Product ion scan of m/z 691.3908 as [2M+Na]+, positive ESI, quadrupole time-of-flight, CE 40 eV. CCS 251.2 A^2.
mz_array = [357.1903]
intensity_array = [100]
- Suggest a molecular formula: C17H26N4O3
